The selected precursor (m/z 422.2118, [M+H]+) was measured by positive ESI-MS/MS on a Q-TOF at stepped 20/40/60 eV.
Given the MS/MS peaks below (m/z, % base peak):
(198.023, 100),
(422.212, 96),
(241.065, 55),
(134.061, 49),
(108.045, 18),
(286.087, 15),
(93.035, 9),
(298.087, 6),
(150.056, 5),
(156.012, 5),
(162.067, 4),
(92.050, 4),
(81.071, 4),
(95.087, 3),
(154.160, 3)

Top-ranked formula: C21H31N3O4S. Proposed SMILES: CC(=O)Nc1ccc(S(=O)(=O)N(C)CC(=O)N2CCC(C)C3CCCCC32)cc1. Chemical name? N-(4-{methyl[2-(4-methyl-decahydroquinolin-1-yl)-2-oxoethyl]sulfamoyl}phenyl)acetamide.
